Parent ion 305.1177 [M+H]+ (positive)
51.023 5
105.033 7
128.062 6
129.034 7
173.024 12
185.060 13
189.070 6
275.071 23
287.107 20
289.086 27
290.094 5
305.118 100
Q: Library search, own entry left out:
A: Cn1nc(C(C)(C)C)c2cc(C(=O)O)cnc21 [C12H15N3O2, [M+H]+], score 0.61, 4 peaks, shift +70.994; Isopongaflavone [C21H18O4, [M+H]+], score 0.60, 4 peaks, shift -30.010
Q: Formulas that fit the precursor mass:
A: C20H16O3 (+1.6 ppm), C12H17F5O3 (+2.1 ppm), C10H22F2N2O2S2 (+4.4 ppm); 23 CHNOPSFCl formulas within 5 ppm
Q: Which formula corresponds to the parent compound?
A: C20H16O3
Q: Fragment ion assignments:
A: 290.094 C19H14O3+; 289.086 C19H13O3+; 287.107 C20H15O2+; 275.071 C18H11O3+; 185.060 C12H9O2+; 128.062 C10H8+; 51.023 C4H3+
Q: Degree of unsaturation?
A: 13
Q: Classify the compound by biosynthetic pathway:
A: Shikimates and Phenylpropanoids > Flavonoids > Flavones
Q: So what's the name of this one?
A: 8,8-Dimethyl-2-phenyl-4H,8H-benzo(1,2-b:3,4-b')dipyran-4-one
Q: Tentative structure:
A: CC1(C)C=Cc2c(ccc3c(=O)cc(-c4ccccc4)oc23)O1
Q: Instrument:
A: Orbitrap ID-X, MSn scans merged into one pseudo-MS2
Q: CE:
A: stepped or merged NCE 20/40/60
